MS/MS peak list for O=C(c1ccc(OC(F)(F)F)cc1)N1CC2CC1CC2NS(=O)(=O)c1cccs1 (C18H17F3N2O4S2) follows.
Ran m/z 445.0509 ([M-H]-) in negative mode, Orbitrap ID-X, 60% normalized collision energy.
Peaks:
41.9980, int 27 / 63.9619, int 59 /
64.9697, int 17 / 66.0343, int 4 /
77.9649, int 15 / 80.0499, int 55 /
82.9955, int 100 / 84.9901, int 30 /
92.0499, int 4 / 96.9985, int 22 /
144.0117, int 4 / 146.9572, int 100 /
161.9680, int 77 / 187.9837, int 27 /
204.0268, int 58 / 228.0149, int 46 /
256.0582, int 38 / 270.0736, int 9 /
297.0847, int 3 / 445.0504, int 10
